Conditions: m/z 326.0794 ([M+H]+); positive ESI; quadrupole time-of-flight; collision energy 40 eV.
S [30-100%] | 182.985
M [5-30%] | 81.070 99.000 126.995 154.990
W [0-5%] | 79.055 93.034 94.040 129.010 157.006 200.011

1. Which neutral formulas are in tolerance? C15H16ClNO5 (+1.3 ppm), C8H18F2NO8P (-5.2 ppm), C12H20ClNO5S (-9.1 ppm); 76 CHNOPSFCl formulas within 10 ppm
2. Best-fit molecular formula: C15H16ClNO5
3. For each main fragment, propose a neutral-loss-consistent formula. 200.011 C8H7ClNO3+; 182.985 C8H4ClO3+; 157.006 C7H6ClO2+; 154.990 C7H4ClO2+; 129.010 C6H6ClO+; 126.995 C6H4ClO+; 99.000 C5H4Cl+; 81.070 C6H9+
4. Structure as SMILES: O=C(NC1CCC(C(=O)O)CC1)c1cc(Cl)c2c(c1)OCO2
5. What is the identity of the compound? 4-(7-chloro-1,3-dioxaindane-5-amido)cyclohexane-1-carboxylic acid
